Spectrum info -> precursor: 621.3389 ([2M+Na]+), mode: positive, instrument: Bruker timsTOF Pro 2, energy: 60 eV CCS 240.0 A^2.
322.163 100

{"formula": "C16H21N5O"}
